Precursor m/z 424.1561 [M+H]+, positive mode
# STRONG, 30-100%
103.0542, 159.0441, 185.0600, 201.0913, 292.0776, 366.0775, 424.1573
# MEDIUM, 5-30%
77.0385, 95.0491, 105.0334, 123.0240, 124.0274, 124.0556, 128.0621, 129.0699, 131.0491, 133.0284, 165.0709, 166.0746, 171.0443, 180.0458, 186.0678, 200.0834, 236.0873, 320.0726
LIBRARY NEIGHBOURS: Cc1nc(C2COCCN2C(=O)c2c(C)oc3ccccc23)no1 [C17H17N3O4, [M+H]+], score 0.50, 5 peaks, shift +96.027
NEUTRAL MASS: 423.1482
CANDIDATE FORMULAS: C24H22FNO5 (+1.5 ppm), C14H20F3N7O5 (+2.4 ppm), C12H31ClN5O5PS (+3.8 ppm); 84 CHNOPSFCl formulas within 5 ppm
FORMULA: C24H22FNO5
FRAGMENTS: 366.0775 C20H13FNO5+, 201.0913 C13H13O2+, 185.0600 C12H9O2+
DIAGNOSTIC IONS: 105.0334 = benzoyl; 77.0385 = phenyl
GROUPS: carboxylic acid, lactam, benzene ring, aryl fluoride
SMILES: CCOc1c2c(c(OCC)c3ccccc13)C(=O)N(c1ccc(CC(=O)O)c(F)c1)C2
INSTRUMENT: Orbitrap ID-X, MSn scans merged into one pseudo-MS2
COLLISION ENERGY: stepped or merged NCE 20/30/40/60
